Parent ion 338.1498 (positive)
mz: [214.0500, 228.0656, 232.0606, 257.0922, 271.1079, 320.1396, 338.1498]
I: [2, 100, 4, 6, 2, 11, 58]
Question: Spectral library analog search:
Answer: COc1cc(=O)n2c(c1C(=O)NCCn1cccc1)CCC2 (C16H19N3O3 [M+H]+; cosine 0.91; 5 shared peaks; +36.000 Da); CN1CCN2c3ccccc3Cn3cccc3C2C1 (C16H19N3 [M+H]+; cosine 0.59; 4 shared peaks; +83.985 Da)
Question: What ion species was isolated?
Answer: [M+H]+
Question: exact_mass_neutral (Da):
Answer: 337.1426
Question: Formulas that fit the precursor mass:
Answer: C11H20F5N3O3 (+0.1 ppm), C19H19N3O3 (-0.3 ppm), C10H21FN7O3P (-0.7 ppm), C13H24ClF4NO2 (-1.9 ppm), C19H22ClF2N (+4.9 ppm); 24 CHNOPSFCl formulas within 5 ppm
Question: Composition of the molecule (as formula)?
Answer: C19H19N3O3
Question: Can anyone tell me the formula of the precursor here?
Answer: C19H20N3O3+
Question: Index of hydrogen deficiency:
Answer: 12
Question: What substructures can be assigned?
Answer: amide, methoxy, benzene ring, pyridine
Question: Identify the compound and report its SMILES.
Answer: COc1cc(=O)n(-c2ccccc2)cc1C(=O)NCCn1cccc1
Question: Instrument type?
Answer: Orbitrap ID-X
Question: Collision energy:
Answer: NCE 20
